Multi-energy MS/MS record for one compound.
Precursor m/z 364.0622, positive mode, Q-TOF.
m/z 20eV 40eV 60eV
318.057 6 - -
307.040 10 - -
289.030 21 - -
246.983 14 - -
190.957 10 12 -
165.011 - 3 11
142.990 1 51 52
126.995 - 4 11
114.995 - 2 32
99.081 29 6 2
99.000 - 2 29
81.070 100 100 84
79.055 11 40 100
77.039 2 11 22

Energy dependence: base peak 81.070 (C6H9+) at low CE -> 79.055 (C6H7+) at high CE.
Question: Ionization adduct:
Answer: [M+H]+
Question: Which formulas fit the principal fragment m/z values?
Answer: 289.030 C12H14ClO4S+, 246.983 C9H8ClO4S+, 190.957 C6H4ClO3S+, 165.011 C9H6ClO+, 126.995 C6H4ClO+, 99.081 C6H11O+, 99.000 C5H4Cl+, 81.070 C6H9+
Question: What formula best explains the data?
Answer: C14H18ClNO6S
Question: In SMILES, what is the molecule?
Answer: O=C(O)CNS(=O)(=O)c1cc(Cl)ccc1OCC1CCCCO1
Question: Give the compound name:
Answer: 2-{5-chloro-2-[(oxan-2-yl)methoxy]benzenesulfonamido}acetic acid
